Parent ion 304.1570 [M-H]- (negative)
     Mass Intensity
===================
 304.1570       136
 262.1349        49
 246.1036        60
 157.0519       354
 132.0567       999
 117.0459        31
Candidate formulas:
C18H19N5 (+0.8 ppm), C14H24FNO5 (+1.4 ppm), C15H28FNS2 (-1.5 ppm), C10H23N7O2S (+2.9 ppm), C15H20FN5O (-3.0 ppm); 7 CHNOPSFCl formulas within 5 ppm
Formula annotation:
C18H19N5
What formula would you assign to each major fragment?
262.1349 C17H16N3-; 246.1036 C16H12N3-; 157.0519 C8H5N4-; 132.0567 C7H6N3-; 117.0459 C7H5N2-
Identify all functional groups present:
guanidine; benzene ring; imidazole
Structural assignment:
CC(C)c1ccc(C2N=C(N)Nc3nc4ccccc4n32)cc1
MS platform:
Orbitrap ID-X, MSn scans merged into one pseudo-MS2
Collision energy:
merged NCE 20/30/40/60
